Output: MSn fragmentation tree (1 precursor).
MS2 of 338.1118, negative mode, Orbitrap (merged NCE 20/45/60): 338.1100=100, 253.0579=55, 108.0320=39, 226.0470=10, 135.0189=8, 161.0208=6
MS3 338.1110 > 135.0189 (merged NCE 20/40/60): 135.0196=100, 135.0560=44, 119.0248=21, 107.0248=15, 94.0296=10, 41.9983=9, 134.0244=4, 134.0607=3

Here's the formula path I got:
C16H15F3N3O2- -(C10H12F3N)-> C6H3N2O2-
ADDUCT: [M-H]-
FORMULA: C16H16F3N3O2
SMILES: CC(N)CC(=O)Nc1ccc(Oc2ccc(C(F)(F)F)cc2)nc1
